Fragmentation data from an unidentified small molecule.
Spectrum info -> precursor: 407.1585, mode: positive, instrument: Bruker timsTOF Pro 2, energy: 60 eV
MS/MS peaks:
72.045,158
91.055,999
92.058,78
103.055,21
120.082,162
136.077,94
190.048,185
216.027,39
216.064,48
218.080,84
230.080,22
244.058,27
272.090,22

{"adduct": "[M+H]+", "formula": "C21H21F3N2O3", "smiles": "O=C(Cc1ccccc1)NCCC(=O)N1CCCc2cc(OC(F)(F)F)ccc21"}
